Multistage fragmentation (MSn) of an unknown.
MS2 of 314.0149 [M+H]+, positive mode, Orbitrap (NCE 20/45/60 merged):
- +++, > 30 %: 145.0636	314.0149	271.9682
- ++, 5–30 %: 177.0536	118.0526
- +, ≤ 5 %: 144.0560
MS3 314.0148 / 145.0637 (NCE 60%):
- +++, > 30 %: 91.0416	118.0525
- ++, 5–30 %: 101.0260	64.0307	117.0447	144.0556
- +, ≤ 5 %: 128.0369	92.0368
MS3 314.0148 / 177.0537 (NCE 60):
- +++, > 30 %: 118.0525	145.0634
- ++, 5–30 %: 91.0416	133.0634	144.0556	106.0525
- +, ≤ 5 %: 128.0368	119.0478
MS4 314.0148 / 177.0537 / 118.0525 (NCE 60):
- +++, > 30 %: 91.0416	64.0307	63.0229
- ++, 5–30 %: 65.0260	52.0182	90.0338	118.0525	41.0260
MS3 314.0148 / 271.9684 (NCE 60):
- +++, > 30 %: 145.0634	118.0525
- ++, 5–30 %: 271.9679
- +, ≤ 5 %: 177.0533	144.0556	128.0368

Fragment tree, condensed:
C11H13IN3+, minus C3H6I gives C8H7N3+
C11H13IN3+, minus C3H6 gives C8H7IN3+
Formula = C11H12IN3
Smiles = c12ccc(I)cc1c(NC(C)C)ncn2
